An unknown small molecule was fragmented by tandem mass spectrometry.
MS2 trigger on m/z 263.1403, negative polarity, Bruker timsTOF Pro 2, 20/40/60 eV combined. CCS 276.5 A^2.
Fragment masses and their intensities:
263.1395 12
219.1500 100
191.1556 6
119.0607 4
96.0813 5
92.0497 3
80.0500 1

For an [M-H]- ion, the uncharged species has mass 263.1403 + 1.0073 = 264.1476 Da.
There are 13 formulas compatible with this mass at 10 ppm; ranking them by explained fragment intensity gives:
C14H20N2O3 +0.7 ppm, 100%
C11H21FN2O4 -3.6 ppm, 95%
C8H21N6O2P +4.6 ppm, 92%
C7H17FN8O2 +6.5 ppm, 92%
C12H25O4P -5.6 ppm, 91%
Looks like C14H20N2O3 is the answer: fragments fit, +0.7 ppm, RDBE 6.
Assigned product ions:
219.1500 C13H19N2O-, loss of carbon dioxide (CO2)
191.1556 C12H19N2-, loss of C2O3
119.0607 C7H7N2-, loss of C7H12O3
96.0813 C6H10N-, loss of C8H9NO3
Compound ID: 4,4-dimethyl-2-[(6-methylpyridin-2-yl)formamido]pentanoic acid; molecular formula C14H20N2O3; SMILES Cc1cccc(C(=O)NC(CC(C)(C)C)C(=O)O)n1
